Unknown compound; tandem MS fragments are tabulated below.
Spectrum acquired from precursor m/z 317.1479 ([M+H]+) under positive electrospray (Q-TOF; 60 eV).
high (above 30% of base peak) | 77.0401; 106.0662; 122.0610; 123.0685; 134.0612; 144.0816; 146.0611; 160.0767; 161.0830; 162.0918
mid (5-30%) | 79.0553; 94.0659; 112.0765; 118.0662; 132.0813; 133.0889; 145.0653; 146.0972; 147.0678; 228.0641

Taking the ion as [M+H]+, the neutral mass is 317.1479 - 1.0073 = 316.1406 Da.
Formula: C15H19F3N2O2, +2.4 ppm, RDBE 6 (one of 42 candidates at 10 ppm).
Main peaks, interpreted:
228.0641 C11H9F3NO+, loss of C4H11NO
162.0918 C10H12NO+, loss of C5H8F3NO
161.0830 C10H11NO+, loss of C5H9F3NO
147.0678 C9H9NO+, loss of C6H11F3NO
145.0653 C10H9O+, loss of C5H11F3N2O
133.0889 C9H11N+, loss of C6H9F3NO2
132.0813 C9H10N+, loss of C6H10F3NO2
112.0765 C6H10NO+, loss of C9H10F3NO
Cleaved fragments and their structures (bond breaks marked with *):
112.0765 *C1CCNC(=O)CC1
Identified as 5-{[4-methyl-2-(2,2,2-trifluoroethoxy)phenyl]amino}azepan-2-one (C15H19F3N2O2); SMILES: Cc1ccc(NC2CCNC(=O)CC2)c(OCC(F)(F)F)c1
